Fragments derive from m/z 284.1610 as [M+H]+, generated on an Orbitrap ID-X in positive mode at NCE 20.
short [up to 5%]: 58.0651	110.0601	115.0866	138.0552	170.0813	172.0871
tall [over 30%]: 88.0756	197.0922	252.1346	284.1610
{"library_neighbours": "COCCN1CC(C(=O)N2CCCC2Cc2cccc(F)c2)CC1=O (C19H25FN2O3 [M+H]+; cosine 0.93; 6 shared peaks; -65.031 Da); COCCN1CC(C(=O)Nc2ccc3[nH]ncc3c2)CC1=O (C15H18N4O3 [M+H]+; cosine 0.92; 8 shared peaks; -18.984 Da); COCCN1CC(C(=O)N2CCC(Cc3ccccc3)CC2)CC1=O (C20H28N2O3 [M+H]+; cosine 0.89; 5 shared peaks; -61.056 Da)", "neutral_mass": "283.1532", "candidate_formulas": "C13H21N3O4 (+1.8 ppm), C10H22FN3O5 (-2.2 ppm), C11H23F2N3OS (+2.6 ppm), C14H17N7 (-2.9 ppm), C8H22ClN7O2 (+4.8 ppm); 9 CHNOPSFCl formulas within 5 ppm", "formula": "C13H21N3O4", "fragments": "252.1346 C12H18N3O3+, 197.0922 C9H13N2O3+, 170.0813 C8H12NO3+, 115.0866 C5H11N2O+, 88.0756 C4H10NO+", "smiles": "COCCN1CC(C(=O)N2CCCNC(=O)C2)CC1=O", "name": "4-[1-(2-methoxyethyl)-5-oxopyrrolidine-3-carbonyl]-1,4-diazepan-2-one"}
